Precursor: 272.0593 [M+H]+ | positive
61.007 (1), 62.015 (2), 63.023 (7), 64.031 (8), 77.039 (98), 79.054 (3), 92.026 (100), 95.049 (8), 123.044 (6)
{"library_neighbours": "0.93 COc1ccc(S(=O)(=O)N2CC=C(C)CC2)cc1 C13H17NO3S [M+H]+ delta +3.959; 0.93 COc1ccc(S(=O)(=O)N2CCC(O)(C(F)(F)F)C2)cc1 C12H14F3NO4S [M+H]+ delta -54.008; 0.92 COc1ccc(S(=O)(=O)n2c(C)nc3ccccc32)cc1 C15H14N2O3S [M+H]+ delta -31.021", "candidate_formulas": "C11H13NO5S (+2.1 ppm), C7H12F2N3O4P (-4.9 ppm), C9H7F6N3 (-8.8 ppm); 31 CHNOPSFCl formulas within 10 ppm", "formula": "C11H13NO5S", "smiles": "COc1ccc(S(=O)(=O)N2CC(C(=O)O)C2)cc1", "instrument": "Bruker timsTOF Pro 2", "collision_energy": "60 eV", "ccs": "156.1"}
